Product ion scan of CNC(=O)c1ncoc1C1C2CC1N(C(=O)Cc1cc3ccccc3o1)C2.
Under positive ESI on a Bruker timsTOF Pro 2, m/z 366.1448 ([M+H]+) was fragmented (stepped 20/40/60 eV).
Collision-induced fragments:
moz: [68.0501,108.0449,110.0242,131.0496,134.0241,141.0663,151.0871,159.0466,165.0664,177.0664,208.1087,366.1453]
intensity: [0.10,0.05,0.18,0.29,0.13,0.10,0.05,0.07,0.25,0.11,1.00,0.23]
ion: ["C4H6N+","C6H6NO+","C5H4NO2+","C9H7O+","C7H4NO2+","C6H9N2O2+","C8H11N2O+","C10H7O2+","C8H9N2O2+","C9H9N2O2+","C10H14N3O2+","C20H20N3O4+"]
